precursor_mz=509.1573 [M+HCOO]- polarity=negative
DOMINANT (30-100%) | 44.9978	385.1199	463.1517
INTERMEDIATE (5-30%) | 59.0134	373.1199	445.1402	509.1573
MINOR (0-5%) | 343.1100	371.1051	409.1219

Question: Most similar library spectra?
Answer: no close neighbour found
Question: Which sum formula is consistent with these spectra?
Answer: C24H29ClO7
Question: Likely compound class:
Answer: Benzenoids / Benzene and substituted derivatives
Question: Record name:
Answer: Bexagliflozin
Question: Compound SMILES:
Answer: OCC1OC(c2ccc(Cl)c(Cc3ccc(OCCOC4CC4)cc3)c2)C(O)C(O)C1O
Question: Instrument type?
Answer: Orbitrap ID-X
Question: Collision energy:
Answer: 20% (normalized)
